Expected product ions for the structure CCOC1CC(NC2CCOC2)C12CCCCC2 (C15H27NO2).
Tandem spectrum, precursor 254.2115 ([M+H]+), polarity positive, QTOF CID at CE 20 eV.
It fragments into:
254.212 999 C15H28NO2+
208.170 413 C13H22NO+
167.144 253 C11H19O+
164.144 20 C11H18N+
139.112 52 C9H15O+
123.117 30 C9H15+
121.102 621 C9H13+
95.086 27 C7H11+
93.071 162 C7H9+
85.066 115 C5H9O+
81.071 46 C6H9+
79.055 84 C6H7+
CCS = 161.4
